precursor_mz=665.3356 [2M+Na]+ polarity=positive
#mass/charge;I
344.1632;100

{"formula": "C21H23NO2", "instrument": "Bruker timsTOF Pro 2", "collision_energy": "60 eV", "ccs": "248.0"}
